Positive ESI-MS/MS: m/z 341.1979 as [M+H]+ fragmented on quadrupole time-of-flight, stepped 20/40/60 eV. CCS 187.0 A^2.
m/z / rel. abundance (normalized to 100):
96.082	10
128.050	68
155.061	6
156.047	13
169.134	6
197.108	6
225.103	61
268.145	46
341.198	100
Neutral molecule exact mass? 340.1899. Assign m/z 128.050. C9H6N+. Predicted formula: C19H24N4O2. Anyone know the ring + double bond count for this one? 10. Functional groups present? amide; tertiary amine; benzene ring; pyridine; piperidine. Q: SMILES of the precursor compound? CN(C)C(=O)CN1CCC(NC(=O)c2nccc3ccccc23)CC1.
